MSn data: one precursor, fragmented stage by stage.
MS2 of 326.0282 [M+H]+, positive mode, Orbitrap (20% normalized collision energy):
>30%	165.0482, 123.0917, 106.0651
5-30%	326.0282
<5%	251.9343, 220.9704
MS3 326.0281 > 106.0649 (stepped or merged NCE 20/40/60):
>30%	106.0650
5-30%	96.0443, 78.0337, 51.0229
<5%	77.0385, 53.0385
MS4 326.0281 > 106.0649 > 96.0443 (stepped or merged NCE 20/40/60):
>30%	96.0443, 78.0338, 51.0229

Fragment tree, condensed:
C14H14Cl2N3S+ -(C7H6Cl2N2S)-> C7H8N+
{"formula": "C14H13Cl2N3S", "smiles": "S=C(NCCc1ccccn1)Nc1ccc(Cl)c(Cl)c1", "name": "N-(3,4-dichlorophenyl)-N'-[2-(2-pyridinyl)ethyl]thiourea"}
